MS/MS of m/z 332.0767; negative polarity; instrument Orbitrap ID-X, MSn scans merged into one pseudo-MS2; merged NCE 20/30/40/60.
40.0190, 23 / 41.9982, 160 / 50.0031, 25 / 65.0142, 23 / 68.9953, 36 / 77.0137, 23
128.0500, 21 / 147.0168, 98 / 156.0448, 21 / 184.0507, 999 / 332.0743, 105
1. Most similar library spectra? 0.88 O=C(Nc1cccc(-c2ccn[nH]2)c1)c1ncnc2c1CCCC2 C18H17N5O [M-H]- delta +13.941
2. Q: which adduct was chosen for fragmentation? [M-H]-
3. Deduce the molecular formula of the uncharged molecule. C15H10F3N5O
4. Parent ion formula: C15H9F3N5O-
5. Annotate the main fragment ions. 147.0168 C5H2F3N2-, 68.9953 CF3-, 41.9982 CNO-
6. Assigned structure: O=C(Nc1ccc(-c2ccn[nH]2)cc1)c1nccc(C(F)(F)F)n1
